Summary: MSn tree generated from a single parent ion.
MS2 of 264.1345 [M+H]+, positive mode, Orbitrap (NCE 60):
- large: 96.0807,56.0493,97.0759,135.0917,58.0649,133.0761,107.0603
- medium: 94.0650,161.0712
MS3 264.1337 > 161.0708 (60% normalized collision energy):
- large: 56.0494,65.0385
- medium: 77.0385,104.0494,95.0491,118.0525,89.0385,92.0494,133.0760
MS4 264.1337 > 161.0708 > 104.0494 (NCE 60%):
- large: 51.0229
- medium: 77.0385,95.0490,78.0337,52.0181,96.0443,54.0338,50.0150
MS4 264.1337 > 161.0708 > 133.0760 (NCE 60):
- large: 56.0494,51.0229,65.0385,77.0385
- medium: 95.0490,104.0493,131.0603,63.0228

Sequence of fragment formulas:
C13H18N3O3+ -(C4H9NO2)-> C9H9N2O+ -(C2H3NO)-> C7H6N+
C13H18N3O3+ -(C4H9NO2)-> C9H9N2O+ -(CO)-> C8H9N2+
formula: C13H17N3O3
smiles: Cc1c(C2C(C(=O)O)CC(=O)N2C2CC2)cnn1C
